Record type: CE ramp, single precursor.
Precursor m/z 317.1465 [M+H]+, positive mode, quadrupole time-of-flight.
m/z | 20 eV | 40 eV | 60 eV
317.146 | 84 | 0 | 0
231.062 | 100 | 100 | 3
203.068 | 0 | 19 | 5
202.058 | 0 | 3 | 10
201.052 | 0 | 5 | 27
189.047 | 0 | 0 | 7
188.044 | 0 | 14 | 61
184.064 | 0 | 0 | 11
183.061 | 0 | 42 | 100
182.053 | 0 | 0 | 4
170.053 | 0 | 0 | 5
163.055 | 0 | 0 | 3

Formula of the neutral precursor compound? C18H18F2N2O
Q: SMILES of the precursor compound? Cc1cc(F)ccc1-c1ccc(C(=O)N2CCC(N)C2)cc1F
